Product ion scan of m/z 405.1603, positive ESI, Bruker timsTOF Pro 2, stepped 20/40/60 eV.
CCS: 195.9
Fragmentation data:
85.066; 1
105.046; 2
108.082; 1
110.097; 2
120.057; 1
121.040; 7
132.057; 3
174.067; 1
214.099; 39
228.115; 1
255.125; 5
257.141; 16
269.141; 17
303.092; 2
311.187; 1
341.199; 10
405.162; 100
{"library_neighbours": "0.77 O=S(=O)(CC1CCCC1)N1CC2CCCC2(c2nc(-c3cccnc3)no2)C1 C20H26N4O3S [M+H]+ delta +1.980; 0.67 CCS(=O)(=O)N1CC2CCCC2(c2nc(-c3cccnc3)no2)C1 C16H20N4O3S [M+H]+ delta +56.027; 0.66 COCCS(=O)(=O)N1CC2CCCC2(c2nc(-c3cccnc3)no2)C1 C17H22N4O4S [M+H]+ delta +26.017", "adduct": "[M+H]+", "formula": "C19H24N4O4S", "precursor_ion": "C19H25N4O4S+", "fragments": "257.141 C14H17N4O+, 255.125 C14H15N4O+, 214.099 C12H12N3O+, 132.057 C7H6N3+", "smiles": "O=S(=O)(C1CCOCC1)N1CC2CCCC2(c2nc(-c3cccnc3)no2)C1"}
